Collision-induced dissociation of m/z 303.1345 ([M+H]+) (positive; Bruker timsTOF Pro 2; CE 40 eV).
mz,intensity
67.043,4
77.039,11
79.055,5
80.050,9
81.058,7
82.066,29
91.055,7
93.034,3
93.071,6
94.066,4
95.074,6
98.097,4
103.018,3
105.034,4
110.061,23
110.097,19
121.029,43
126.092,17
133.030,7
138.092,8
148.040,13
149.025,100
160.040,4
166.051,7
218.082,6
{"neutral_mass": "302.1267", "precursor_ion": "C16H19N2O4+", "formula": "C16H18N2O4", "groups": "carboxylic acid, amide, benzene ring", "smiles": "CCc1noc(CC)c1CNC(=O)c1cccc(C(=O)O)c1"}
